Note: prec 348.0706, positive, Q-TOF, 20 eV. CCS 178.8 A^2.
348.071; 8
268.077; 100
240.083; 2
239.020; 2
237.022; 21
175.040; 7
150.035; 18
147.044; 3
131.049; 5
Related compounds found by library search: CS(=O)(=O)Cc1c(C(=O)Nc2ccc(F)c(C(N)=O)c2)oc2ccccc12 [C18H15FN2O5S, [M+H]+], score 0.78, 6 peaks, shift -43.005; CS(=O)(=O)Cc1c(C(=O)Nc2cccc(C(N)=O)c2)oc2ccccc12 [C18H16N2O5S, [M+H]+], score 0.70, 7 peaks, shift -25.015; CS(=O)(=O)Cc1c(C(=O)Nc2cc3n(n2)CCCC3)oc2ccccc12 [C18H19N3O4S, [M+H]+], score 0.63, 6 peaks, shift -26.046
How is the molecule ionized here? [M+H]+
Molecular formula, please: C17H14FNO4S
Which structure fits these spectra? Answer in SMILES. CS(=O)(=O)Cc1c(C(=O)Nc2cccc(F)c2)oc2ccccc12
Record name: N-(3-fluorophenyl)-3-(methanesulfonylmethyl)-1-benzofuran-2-carboxamide
